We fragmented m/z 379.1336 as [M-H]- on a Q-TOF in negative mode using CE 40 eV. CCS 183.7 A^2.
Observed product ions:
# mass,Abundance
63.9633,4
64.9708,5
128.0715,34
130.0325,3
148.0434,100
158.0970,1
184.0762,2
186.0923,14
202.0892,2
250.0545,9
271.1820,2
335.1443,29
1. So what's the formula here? C18H24N2O5S
2. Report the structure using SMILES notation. O=C(O)C1CCCN(S(=O)(=O)C2CCCN(C(=O)c3ccccc3)C2)C1
